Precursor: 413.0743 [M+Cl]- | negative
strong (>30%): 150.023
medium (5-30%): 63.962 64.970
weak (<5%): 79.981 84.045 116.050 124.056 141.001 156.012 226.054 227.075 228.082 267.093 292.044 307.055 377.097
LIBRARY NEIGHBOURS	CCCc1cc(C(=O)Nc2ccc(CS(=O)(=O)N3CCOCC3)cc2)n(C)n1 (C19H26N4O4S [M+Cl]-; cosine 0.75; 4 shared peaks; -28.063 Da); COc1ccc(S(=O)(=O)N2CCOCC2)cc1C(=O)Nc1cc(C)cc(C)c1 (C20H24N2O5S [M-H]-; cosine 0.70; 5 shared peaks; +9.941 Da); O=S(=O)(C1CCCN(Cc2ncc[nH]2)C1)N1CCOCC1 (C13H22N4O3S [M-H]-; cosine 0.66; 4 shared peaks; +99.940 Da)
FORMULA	C18H19FN2O4S
FRAGMENTS	226.054 C10H12NO3S-, 150.023 C4H8NO3S-, 64.970 HO2S-, 63.962 O2S-
GROUPS	amide, sulfonamide, benzene ring, aryl fluoride
SMILES	Cc1cc(NC(=O)c2cccc(S(=O)(=O)NC3CCOC3)c2)ccc1F
INSTRUMENT	Orbitrap ID-X
COLLISION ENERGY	NCE 60%
